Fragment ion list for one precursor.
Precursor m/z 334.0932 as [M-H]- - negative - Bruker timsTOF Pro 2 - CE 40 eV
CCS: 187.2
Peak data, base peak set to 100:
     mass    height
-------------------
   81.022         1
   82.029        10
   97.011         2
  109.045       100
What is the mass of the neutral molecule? 335.0991. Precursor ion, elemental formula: C17H17FNO3S-. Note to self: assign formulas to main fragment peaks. 109.045 C7H6F-, 82.029 C4H4NO-. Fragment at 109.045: C7H6F-. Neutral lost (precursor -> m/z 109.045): C10H11NO3S. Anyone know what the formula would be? C17H18FNO3S. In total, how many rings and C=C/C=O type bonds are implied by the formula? 9. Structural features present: carboxylic acid, alcohol, tertiary amine, benzene ring, pyrrolidine, thiophene, aryl fluoride. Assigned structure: O=C(O)c1sccc1CN1CCC(O)(Cc2ccc(F)cc2)C1.
